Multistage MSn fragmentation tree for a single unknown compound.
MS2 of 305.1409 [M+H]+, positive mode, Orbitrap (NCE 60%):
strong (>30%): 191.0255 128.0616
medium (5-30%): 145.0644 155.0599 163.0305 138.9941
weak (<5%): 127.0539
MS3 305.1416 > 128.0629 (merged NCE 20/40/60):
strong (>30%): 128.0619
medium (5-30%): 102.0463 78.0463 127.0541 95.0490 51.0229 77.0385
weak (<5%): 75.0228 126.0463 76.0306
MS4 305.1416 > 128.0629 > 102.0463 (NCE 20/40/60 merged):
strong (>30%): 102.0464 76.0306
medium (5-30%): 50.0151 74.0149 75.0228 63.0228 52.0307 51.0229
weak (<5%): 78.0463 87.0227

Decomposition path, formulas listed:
C17H22ClN2O+ -(C7H14ClN2O)-> C10H8+ -(C2H2)-> C8H6+
Question: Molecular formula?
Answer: C17H21ClN2O
Question: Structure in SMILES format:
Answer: Clc1cccc(-c2ccc(CNCC3CCNCC3)o2)c1
